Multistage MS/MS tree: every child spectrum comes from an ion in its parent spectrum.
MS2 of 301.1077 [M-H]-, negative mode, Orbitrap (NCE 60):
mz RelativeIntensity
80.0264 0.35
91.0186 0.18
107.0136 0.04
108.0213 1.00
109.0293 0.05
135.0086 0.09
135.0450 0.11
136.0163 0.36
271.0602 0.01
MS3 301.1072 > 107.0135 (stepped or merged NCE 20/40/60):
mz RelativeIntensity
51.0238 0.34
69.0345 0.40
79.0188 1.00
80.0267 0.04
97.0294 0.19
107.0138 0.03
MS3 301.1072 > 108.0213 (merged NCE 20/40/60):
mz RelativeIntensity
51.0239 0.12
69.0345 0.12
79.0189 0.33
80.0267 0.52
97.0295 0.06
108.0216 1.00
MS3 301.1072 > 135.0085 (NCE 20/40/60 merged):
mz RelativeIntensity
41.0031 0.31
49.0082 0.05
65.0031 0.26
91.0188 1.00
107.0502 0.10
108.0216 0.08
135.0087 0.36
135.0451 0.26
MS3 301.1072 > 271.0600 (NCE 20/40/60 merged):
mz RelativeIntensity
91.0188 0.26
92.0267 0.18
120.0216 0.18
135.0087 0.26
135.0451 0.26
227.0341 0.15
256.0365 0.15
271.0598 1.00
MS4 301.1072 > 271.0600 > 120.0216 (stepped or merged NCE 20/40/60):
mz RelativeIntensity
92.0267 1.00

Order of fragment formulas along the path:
C17H17O5- -(C11H14O3)-> C6H3O2-
C17H17O5- -(C11H13O3)-> C6H4O2-
C17H17O5- -(C10H14O2)-> C7H3O3-
C17H17O5- -(C2H6)-> C15H11O5- -(C8H7O3)-> C7H4O2-
Based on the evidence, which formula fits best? C17H18O5
What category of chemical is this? Alpha-methyldeoxybenzoin flavonoids
Can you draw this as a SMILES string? COc1cc(OC)cc(C(C)C(=O)c2ccc(O)cc2O)c1
Title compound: 1-(2,4-dihydroxyphenyl)-2-(3,5-dimethoxyphenyl)propan-1-one
